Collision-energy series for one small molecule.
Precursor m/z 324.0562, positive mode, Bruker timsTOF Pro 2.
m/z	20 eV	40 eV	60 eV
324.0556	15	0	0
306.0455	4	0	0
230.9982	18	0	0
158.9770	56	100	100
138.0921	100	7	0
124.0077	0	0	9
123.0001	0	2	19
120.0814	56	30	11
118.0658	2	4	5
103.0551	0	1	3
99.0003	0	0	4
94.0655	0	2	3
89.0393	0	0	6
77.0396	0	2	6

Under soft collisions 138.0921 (C8H12NO+) leads; under hard collisions 158.9770 (C7H5Cl2+) leads.
- What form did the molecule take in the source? [M+H]+
- Chemical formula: C16H15Cl2NO2
- Proposed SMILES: N(CCO)(C(=O)Cc1c(Cl)cccc1Cl)c1ccccc1
